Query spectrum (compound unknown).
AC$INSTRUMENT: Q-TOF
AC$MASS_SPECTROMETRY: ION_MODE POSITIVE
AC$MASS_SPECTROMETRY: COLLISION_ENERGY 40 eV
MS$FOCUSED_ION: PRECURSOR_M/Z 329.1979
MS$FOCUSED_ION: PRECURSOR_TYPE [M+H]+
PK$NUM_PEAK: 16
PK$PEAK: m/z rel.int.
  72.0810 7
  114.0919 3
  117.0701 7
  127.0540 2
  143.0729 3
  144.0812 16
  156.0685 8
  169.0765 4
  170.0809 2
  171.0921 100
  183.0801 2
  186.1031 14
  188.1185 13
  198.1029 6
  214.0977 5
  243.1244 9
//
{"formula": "C18H24N4O2", "groups": "amide; benzene ring; imidazole", "smiles": "CC(=O)NC(C(=O)NC(C)c1ccc(-n2ccnc2)cc1)C(C)C"}
